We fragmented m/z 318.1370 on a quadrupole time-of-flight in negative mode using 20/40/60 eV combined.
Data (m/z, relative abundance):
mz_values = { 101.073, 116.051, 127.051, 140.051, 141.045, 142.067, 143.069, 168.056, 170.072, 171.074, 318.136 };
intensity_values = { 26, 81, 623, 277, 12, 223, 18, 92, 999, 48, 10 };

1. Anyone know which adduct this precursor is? [M-H]-
2. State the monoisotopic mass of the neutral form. 319.1445
3. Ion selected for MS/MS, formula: C15H17FN5O2-
4. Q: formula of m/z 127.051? C5H7N2O2-
5. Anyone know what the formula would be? C15H18FN5O2
6. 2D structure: CC(=O)NCCNC(=O)Nc1ccnn1Cc1ccccc1F
